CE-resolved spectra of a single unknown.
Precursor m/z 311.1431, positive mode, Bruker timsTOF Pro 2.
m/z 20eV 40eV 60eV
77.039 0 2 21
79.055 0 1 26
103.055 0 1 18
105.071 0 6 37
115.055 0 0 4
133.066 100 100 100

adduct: [M+H]+
fragments: 133.066 C9H9O+, 105.071 C8H9+, 103.055 C8H7+, 79.055 C6H7+, 77.039 C6H5+
formula: C15H22N2O3S
smiles: CCNS(=O)(=O)C1CCN(Cc2ccc3c(c2)CCO3)C1
